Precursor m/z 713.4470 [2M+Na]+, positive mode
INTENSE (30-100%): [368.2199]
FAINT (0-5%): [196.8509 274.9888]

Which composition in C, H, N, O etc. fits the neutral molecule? C21H31NO3. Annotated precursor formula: C42H62N2NaO6+. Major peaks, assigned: 368.2199 C21H31NNaO3+. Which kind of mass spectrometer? Bruker timsTOF Pro 2. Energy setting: 40 eV.
